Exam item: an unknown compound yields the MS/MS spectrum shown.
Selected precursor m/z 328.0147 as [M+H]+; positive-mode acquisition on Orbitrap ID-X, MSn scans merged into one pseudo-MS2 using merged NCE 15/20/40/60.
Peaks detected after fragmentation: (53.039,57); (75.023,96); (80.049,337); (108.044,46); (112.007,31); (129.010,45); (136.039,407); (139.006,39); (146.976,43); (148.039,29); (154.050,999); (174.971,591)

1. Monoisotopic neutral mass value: 327.0065
2. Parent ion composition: C14H12Cl2NO4+
3. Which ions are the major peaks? 174.971 C7H5Cl2O+, 154.050 C7H8NO3+, 146.976 C6H5Cl2+, 136.039 C7H6NO2+, 129.010 C6H6ClO+, 108.044 C6H6NO+, 80.049 C5H6N+, 75.023 C6H3+
4. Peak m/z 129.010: C6H6ClO+
5. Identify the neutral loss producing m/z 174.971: C7H7NO3
6. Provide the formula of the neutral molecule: C14H11Cl2NO4
7. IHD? 9
8. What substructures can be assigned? carboxylic acid, phenol, aniline nitrogen, benzene ring, aryl chloride
9. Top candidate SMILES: c1c(Cl)cc(Cl)c(O)c1CNc1ccc(C(=O)O)c(O)c1
